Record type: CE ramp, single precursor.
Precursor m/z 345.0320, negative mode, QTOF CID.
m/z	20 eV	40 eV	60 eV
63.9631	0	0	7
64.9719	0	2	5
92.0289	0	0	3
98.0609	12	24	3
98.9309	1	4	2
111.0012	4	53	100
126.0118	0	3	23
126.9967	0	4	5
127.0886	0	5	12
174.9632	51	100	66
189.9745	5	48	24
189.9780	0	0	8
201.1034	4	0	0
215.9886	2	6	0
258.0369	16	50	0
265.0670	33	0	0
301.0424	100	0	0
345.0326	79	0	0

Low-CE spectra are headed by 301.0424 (C12H14ClN2O3S-); high-CE spectra are headed by 111.0012 (C6H4Cl-).
adduct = [M-H]-
fragments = 301.0424 C12H14ClN2O3S-; 265.0670 C12H13N2O3S-; 258.0369 C11H13ClNO2S-; 189.9745 C6H5ClNO2S-; 174.9632 C6H4ClO2S-; 127.0886 C6H11N2O-; 111.0012 C6H4Cl-; 98.0609 C5H8NO-
formula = C13H15ClN2O5S
smiles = NC(=O)C1CCCN(S(=O)(=O)c2ccc(C(=O)O)cc2Cl)C1
name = 4-[(3-carbamoylpiperidin-1-yl)sulfonyl]-3-chlorobenzoic acid
